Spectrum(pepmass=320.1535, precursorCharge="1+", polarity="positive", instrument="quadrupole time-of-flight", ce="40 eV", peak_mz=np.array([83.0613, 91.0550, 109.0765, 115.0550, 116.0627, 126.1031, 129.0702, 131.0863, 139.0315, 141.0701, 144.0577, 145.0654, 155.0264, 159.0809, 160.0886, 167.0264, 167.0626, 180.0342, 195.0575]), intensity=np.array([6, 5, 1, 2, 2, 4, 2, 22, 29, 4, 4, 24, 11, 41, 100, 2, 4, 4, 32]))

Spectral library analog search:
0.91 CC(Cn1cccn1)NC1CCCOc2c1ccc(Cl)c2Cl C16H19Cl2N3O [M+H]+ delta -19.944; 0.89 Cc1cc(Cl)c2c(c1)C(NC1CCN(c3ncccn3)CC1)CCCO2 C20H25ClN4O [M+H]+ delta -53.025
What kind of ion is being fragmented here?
[M+H]+
Which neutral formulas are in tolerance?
C9H24Cl2FN7 (+2.5 ppm), C17H22ClN3O (+3.4 ppm), C11H23F2NO7 (+6.2 ppm), C7H17F4N9O (-9.4 ppm), C14H22FNO6 (+9.7 ppm); 33 CHNOPSFCl formulas within 10 ppm
Which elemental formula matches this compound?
C17H22ClN3O
Annotate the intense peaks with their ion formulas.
195.0575 C11H12ClO+, 159.0809 C11H11O+, 155.0264 C8H8ClO+, 145.0654 C10H9O+, 139.0315 C8H8Cl+, 131.0863 C10H11+, 91.0550 C7H7+, 83.0613 C4H7N2+
Are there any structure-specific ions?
91.0550 = benzyl/tropylium
What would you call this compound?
9-chloro-7-methyl-N-[2-(4-methyl-1H-pyrazol-1-yl)ethyl]-2,3,4,5-tetrahydro-1-benzoxepin-5-amine
SMILES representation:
Cc1cc(Cl)c2c(c1)C(NCCn1cc(C)cn1)CCCO2
